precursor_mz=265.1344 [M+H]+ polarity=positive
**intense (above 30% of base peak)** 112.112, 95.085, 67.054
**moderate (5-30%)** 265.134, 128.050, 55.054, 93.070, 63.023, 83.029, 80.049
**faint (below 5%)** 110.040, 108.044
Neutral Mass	264.1274
Formula	C14H17FN2O2
Fragments	112.112 C7H14N+, 95.085 C7H11+, 67.054 C5H7+
Rdbe	7
Name	1-{[(4-fluoro-1,3-benzoxazol-2-yl)amino]methyl}cyclohexan-1-ol
Smiles	OC1(CNc2nc3c(F)cccc3o2)CCCCC1
Instrument	Orbitrap ID-X, MSn scans merged into one pseudo-MS2
Collision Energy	merged NCE 20/30/40/60
